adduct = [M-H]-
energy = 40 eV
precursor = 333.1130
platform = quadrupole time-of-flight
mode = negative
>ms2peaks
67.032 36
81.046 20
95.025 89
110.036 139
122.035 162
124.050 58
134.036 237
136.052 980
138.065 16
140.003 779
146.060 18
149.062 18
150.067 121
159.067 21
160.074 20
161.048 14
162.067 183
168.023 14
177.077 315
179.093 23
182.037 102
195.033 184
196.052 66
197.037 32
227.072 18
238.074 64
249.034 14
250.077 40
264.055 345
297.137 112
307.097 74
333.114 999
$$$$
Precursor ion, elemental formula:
C16H18ClN4O2-
Which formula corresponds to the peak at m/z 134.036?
C6H4N3O-
Which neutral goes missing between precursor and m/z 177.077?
C8H9ClO
Give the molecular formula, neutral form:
C16H19ClN4O2
Which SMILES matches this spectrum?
COc1ccnc(N2CCN(Cc3cc(O)cc(Cl)c3)CC2)n1
